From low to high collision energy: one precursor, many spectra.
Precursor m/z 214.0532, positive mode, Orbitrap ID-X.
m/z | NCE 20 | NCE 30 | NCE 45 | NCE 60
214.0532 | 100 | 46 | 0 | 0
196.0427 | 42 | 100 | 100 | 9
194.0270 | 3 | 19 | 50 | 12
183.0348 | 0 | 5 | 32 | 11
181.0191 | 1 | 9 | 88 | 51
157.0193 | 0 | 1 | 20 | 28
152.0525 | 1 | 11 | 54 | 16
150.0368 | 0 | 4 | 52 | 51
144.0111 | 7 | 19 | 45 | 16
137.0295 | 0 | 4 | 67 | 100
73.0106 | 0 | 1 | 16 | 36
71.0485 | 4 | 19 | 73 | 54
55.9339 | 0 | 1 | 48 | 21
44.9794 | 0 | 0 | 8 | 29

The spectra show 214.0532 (C9H12NO3S+) as the strongest signal at low energy, with 137.0295 (C7H7NS+) taking its place at high energy.
{"adduct": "[M+H]+", "fragments": "196.0427 C9H10NO2S+; 183.0348 C8H9NO2S+; 181.0191 C8H7NO2S+; 157.0193 C6H7NO2S+; 152.0525 C8H10NS+; 150.0368 C8H8NS+; 144.0111 C5H6NO2S+; 137.0295 C7H7NS+", "formula": "C9H11NO3S", "smiles": "Cc1nc(C2CCCO2)sc1C(=O)O"}
